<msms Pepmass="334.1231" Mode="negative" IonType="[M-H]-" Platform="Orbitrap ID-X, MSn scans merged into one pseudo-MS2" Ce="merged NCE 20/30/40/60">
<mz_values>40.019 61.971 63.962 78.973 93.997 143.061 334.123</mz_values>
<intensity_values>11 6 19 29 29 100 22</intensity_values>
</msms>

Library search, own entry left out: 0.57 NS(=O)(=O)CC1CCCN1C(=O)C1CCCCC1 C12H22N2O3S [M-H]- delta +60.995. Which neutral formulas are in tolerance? C16H21N3O3S (0.0 ppm), C16H19ClFN5 (-2.8 ppm), C13H22FN3O4S (-3.4 ppm); 31 CHNOPSFCl formulas within 5 ppm. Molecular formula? C16H21N3O3S. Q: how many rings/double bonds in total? 8. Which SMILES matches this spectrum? CS(=O)(=O)NC1CC(Cn2ccnc2-c2ccccc2)CC1O.
